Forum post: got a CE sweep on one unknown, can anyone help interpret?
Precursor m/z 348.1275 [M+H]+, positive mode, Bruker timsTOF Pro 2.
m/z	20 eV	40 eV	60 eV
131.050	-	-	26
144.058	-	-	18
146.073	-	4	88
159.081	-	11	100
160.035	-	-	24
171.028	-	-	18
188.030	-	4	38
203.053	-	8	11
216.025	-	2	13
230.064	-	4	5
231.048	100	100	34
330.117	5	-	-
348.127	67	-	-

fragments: 231.048 C13H11O2S+; 216.025 C12H8O2S+; 203.053 C12H11OS+; 188.030 C11H8OS+; 171.028 C11H7S+; 160.035 C10H8S+
formula: C18H21NO4S
smiles: COc1ccc(-c2cc(C(=O)NC3(CO)CCOC3)sc2C)cc1
